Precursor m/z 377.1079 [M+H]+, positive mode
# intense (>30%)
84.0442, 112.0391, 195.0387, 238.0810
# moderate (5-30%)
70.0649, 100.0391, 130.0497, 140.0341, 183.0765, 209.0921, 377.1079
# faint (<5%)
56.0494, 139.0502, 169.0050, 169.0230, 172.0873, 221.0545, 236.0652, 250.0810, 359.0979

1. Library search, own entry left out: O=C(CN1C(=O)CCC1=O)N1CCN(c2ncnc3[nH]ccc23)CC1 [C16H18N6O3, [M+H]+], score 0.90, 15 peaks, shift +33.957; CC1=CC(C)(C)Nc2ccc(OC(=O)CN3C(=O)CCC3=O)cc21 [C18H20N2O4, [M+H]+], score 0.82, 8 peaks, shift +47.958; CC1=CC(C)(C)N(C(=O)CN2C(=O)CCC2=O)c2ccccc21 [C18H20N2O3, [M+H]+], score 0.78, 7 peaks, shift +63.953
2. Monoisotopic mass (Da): 376.1005
3. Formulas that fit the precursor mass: C11H25ClN4O4S2 (+0.1 ppm), C17H17FN4O3S (+0.2 ppm), C15H11F3N8O (-0.4 ppm), C18H23Cl2FO3 (-0.5 ppm); 72 CHNOPSFCl formulas within 5 ppm
4. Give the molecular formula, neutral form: C17H17FN4O3S
5. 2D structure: c1(F)cccc2sc(N3CCN(C(=O)CN4C(=O)CCC4=O)CC3)nc12
6. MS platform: Orbitrap ID-X
7. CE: 45% (normalized)
